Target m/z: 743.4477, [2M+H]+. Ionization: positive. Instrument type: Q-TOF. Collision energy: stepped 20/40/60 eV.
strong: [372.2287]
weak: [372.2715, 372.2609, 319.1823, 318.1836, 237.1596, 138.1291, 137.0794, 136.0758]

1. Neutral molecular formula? C21H29N3O3
2. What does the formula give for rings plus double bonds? 9
3. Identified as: N-[1-(cyclopropylmethyl)piperidin-4-yl]-1-(2-methoxyphenyl)-5-oxopyrrolidine-3-carboxamide
4. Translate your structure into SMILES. COc1ccccc1N1CC(C(=O)NC2CCN(CC3CC3)CC2)CC1=O
